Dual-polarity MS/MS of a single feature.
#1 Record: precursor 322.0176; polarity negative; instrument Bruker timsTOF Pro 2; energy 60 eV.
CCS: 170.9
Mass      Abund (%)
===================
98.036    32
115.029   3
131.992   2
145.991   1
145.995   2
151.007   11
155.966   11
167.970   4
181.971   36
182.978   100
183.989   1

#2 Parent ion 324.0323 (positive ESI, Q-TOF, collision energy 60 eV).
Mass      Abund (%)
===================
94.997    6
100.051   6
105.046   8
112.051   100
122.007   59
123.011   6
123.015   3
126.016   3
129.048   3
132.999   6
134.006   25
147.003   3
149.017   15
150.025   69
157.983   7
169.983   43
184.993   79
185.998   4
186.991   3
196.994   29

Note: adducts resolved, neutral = 323.0249 from 322.0176 as [M-H]-; 323.0250 from 324.0323 as [M+H]+.
Elemental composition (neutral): C12H10ClN5O2S. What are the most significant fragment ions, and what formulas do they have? from the [M-H]- precursor, 182.978 C7H4ClN2S-, 181.971 C7H3ClN2S-, 167.970 C7H3ClNS-, 98.036 C3H4N3O-. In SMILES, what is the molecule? Cn1cnn(CC(=O)Nc2nc3c(Cl)cccc3s2)c1=O.
